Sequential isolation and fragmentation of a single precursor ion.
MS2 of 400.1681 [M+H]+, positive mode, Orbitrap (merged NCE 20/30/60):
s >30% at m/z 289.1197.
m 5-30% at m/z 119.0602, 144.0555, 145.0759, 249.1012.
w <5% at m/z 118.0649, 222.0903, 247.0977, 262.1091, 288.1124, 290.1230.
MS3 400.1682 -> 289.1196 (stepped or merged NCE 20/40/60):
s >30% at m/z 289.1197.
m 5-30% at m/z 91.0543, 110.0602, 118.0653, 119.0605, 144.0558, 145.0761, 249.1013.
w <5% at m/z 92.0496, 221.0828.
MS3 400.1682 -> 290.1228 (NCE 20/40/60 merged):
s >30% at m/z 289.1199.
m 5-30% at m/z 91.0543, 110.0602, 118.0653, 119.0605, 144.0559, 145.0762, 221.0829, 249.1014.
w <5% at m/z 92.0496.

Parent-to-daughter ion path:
C22H19FN7+ -(C6H6FN)-> C16H13N6+
1. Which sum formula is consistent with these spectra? C22H18FN7
2. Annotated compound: vactosertib
3. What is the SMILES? Cc1cccc(-c2[nH]c(CNc3ccccc3F)nc2-c2ccc3ncnn3c2)n1
